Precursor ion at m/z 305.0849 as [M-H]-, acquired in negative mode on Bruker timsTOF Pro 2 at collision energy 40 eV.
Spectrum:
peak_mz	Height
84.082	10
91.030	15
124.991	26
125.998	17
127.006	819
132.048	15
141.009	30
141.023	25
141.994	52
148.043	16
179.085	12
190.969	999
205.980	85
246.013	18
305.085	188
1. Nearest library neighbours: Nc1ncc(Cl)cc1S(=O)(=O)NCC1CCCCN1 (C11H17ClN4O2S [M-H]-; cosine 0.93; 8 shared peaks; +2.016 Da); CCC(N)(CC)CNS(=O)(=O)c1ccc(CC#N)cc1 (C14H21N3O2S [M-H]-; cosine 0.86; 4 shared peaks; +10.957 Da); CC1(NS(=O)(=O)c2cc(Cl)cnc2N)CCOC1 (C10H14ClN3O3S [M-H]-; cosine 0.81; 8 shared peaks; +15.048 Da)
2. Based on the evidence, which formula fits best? C11H19ClN4O2S
3. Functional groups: primary amine; sulfonamide; pyridine; aryl chloride
4. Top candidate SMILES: CC(C)C(C)(CN)NS(=O)(=O)c1cc(Cl)cnc1N
